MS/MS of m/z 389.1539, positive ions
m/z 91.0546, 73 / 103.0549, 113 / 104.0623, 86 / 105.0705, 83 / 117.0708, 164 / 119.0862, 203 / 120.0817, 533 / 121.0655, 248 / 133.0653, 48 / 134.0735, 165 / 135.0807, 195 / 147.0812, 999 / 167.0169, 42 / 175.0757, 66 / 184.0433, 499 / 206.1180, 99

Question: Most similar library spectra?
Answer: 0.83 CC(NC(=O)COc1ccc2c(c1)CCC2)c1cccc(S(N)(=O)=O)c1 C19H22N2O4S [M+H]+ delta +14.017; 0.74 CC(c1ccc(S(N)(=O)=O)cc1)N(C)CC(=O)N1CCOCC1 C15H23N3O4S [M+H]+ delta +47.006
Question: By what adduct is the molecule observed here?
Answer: [M+H]+
Question: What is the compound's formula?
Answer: C20H24N2O4S
Question: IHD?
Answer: 10
Question: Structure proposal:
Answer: CC(c1ccc(S(N)(=O)=O)cc1)N(C)C(=O)COc1ccc2c(c1)CCC2
Question: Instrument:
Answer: Bruker timsTOF Pro 2
Question: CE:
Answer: 40 eV
Question: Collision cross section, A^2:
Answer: 205.3
